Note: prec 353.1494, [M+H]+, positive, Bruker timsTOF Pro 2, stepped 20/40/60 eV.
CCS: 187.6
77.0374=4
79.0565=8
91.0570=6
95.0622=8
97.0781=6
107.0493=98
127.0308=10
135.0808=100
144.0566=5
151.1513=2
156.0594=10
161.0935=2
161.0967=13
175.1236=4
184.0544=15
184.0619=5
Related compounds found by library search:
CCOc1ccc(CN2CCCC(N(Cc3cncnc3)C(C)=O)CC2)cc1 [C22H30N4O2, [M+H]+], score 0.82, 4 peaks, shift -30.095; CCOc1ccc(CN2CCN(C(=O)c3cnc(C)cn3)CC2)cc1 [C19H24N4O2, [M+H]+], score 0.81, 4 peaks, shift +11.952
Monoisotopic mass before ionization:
352.1423
Formula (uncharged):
C20H20N2O4
Indicative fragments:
107.0493 = hydroxybenzyl, 77.0374 = phenyl
Deduced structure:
CCOc1ccc(CN(C)C(=O)c2ccc3c(c2)C(=O)N(C)C3=O)cc1
